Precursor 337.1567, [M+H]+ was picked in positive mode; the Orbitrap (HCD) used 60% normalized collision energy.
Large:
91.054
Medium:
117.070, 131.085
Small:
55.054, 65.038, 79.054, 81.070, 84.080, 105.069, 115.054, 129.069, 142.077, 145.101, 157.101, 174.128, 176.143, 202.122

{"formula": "C17H24N2O3S", "smiles": "O=C(NC1CCS(=O)(=O)C1)N1CCC(Cc2ccccc2)CC1"}
